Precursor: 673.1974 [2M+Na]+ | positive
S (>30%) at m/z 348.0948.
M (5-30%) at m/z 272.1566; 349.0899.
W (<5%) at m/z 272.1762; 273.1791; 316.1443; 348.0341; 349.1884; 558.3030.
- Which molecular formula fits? C15H14F3N3O2
- Instrument: Bruker timsTOF Pro 2
- Collision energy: 40 eV
- CCS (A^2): 253.2
